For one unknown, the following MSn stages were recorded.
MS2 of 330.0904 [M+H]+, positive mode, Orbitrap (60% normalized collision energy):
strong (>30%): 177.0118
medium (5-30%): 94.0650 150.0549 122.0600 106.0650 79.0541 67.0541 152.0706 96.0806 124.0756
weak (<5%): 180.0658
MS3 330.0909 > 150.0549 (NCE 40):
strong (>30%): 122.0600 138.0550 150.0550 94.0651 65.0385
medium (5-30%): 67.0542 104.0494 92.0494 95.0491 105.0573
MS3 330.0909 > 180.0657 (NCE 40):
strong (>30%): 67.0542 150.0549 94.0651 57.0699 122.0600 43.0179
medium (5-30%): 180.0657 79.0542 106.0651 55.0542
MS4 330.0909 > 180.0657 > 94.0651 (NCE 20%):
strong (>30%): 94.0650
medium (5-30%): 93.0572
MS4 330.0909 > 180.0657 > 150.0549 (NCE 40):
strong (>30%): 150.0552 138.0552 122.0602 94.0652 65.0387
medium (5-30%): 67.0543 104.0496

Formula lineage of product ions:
C16H16N3O3S+ -(C8H8N2OS)-> C8H8NO2+
C16H16N3O3S+ -(C7H6N2S)-> C9H10NO3+ -(C3H2O3)-> C6H8N+
C16H16N3O3S+ -(C7H6N2S)-> C9H10NO3+ -(CH2O)-> C8H8NO2+
What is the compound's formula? C16H15N3O3S. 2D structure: n1c(C(=O)Nc2ccc3ncsc3c2)coc1C1CCOCC1.
